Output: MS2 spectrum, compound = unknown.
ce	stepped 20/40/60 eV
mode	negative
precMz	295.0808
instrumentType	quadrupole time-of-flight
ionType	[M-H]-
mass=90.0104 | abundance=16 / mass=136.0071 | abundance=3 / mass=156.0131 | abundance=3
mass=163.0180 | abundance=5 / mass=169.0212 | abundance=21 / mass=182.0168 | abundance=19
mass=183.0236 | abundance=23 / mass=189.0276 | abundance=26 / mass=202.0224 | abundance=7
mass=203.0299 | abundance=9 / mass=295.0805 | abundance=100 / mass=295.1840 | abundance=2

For [M-H]- the neutral molecule weighs 295.0808 + 1.0073 = 296.0881.
How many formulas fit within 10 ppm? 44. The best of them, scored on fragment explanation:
C13H11F3N4O -1.4 ppm, 79%
C16H10F2N4 +2.4 ppm, 97%
C9H18FN4O2PS +2.9 ppm, 97%
C13H14F2N4S -8.9 ppm, 79%
Fragment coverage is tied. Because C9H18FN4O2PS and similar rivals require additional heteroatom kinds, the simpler C16H10F2N4 is chosen (+2.4 ppm; RDBE 13).
Product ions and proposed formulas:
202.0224 C10H2F2N3-, loss of C6H7N
189.0276 C10H3F2N2-, loss of C6H6N2
182.0168 C10HFN3-, loss of C6H8FN
169.0212 C10H2FN2-, loss of C6H7FN2
163.0180 C10HN3-, loss of C6H8F2N
156.0131 C9HFN2-, loss of C7H8FN2
Annotated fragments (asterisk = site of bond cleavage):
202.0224 *Nc1c(C#N)cnc2c(F)cc(F)cc12
189.0276 *c1c(C#N)cnc2c(F)cc(F)cc12
Compound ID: 6,8-difluoro-4-{[(pyridin-3-yl)methyl]amino}quinoline-3-carbonitrile; molecular formula C16H10F2N4; SMILES c12ncc(C#N)c(NCc3cccnc3)c1cc(F)cc2F
